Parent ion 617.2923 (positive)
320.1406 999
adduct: [2M+Na]+
formula: C14H23N3O2S
fragments: 320.1406 C14H23N3NaO2S+
instrument: Bruker timsTOF Pro 2
collision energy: 40 eV
ccs: 255.6
